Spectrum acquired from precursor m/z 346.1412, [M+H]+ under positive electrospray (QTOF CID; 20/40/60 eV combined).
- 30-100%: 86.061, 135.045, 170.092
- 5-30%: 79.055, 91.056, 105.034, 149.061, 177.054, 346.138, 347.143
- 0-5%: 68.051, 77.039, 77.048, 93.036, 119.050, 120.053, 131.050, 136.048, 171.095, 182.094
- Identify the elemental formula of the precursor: C17H20N3O5+
- Annotation, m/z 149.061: C9H9O2+
- Any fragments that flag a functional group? 91.056 = benzyl/tropylium, 77.039 = phenyl
- Formula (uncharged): C17H19N3O5
- What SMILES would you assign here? Cc1noc(C2CC(O)CN2C(=O)CCc2cccc3c2OCO3)n1
